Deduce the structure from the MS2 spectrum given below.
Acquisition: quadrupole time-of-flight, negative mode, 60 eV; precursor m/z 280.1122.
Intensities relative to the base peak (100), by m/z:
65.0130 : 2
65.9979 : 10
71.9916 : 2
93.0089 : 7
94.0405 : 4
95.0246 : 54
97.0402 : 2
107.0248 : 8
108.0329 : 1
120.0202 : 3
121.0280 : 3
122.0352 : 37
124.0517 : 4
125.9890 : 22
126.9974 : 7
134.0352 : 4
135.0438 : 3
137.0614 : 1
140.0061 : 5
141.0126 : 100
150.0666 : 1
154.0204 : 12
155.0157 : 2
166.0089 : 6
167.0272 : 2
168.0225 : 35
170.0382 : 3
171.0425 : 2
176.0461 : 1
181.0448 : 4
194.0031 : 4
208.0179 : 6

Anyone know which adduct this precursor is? [M-H]-. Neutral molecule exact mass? 281.1198. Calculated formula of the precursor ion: C13H18N3O2S-. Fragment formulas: 168.0225 C6H6N3OS-, 141.0126 C5H5N2OS-, 125.9890 C4H2N2OS-, 122.0352 C5H4N3O-, 95.0246 C4H3N2O-. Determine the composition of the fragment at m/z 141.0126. C5H5N2OS-. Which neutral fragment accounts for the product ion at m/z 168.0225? C7H12O. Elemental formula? C13H19N3O2S. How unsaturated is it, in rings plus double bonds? 6. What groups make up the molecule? amide, thioether, pyrimidine. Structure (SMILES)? C(=O)(NCc1cc(=O)nc(SC)[nH]1)C(C)CC(=C)C.
